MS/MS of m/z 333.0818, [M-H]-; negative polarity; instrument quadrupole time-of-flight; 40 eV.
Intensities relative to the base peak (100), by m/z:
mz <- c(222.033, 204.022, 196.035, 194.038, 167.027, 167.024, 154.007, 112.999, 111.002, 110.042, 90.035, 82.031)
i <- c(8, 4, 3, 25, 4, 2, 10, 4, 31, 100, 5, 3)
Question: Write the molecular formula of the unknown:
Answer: C17H16ClFN2O2
Question: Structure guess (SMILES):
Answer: C(CCNC(=O)c1ccc(Cl)cc1)C(=O)Nc1ccc(F)cc1
